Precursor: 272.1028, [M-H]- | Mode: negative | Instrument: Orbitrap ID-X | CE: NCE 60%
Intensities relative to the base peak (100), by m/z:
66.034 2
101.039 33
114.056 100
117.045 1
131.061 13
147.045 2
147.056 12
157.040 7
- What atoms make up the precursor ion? C14H14N3O3-
- Fragment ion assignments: 157.040 C9H5N2O-, 131.061 C8H7N2-, 114.056 C5H8NO2-
- Give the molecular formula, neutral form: C14H15N3O3
- List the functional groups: carboxylic acid, amide, benzene ring, pyrrolidine, pyrazole
- Can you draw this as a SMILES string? O=C(O)C1CCCN1C(=O)Cc1[nH]nc2ccccc12
